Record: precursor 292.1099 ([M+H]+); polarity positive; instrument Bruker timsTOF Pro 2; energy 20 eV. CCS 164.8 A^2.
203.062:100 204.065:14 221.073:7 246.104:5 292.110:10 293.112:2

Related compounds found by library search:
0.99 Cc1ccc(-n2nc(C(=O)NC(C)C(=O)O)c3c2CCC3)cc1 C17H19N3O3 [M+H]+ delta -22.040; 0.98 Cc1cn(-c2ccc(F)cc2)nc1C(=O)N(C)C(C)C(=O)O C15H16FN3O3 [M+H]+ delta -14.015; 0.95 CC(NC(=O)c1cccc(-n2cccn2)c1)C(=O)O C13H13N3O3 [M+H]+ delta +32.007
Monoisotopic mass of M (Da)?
291.1019
Formula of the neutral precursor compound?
C14H14FN3O3
Which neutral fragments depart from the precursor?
CH2O2 (formic acid (or H2O + CO)) to 246.104
Top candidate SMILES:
Cc1cc(F)ccc1-n1ccc(C(=O)N(C)CC(=O)O)n1
